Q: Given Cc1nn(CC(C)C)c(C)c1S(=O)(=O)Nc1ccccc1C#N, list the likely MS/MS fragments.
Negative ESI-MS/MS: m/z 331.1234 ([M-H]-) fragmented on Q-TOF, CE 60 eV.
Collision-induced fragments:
<data>
  <pt mz="94.053" intensity="25"/>
  <pt mz="95.061" intensity="3"/>
  <pt mz="107.061" intensity="32"/>
  <pt mz="110.048" intensity="4"/>
  <pt mz="115.030" intensity="10"/>
  <pt mz="116.038" intensity="15"/>
  <pt mz="117.046" intensity="100"/>
  <pt mz="135.093" intensity="4"/>
  <pt mz="153.013" intensity="13"/>
  <pt mz="158.015" intensity="4"/>
  <pt mz="171.023" intensity="4"/>
  <pt mz="287.062" intensity="10"/>
</data>
